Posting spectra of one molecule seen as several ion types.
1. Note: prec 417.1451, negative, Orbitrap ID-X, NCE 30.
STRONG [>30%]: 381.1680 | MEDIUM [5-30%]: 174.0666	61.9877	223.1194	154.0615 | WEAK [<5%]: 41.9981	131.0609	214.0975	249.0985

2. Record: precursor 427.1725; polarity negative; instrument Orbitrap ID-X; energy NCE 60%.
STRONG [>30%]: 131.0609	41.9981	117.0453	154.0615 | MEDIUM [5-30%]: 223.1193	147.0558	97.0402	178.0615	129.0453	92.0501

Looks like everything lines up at 382.1757 from 417.1451 as [M+Cl]-; 382.1743 from 427.1725 as [M+HCOO]- neutral.
1. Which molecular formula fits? C19H22N6O3
2. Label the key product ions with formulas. from the [M+HCOO]- precursor, 223.1193 C10H15N4O2-, 154.0615 C6H8N3O2-, 131.0609 C8H7N2-, 117.0453 C7H5N2-, 41.9981 CNO-
3. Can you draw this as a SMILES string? Cn1c(N2CCC(NC(=O)Cn3cnc4ccccc43)C2)cc(=O)n(C)c1=O
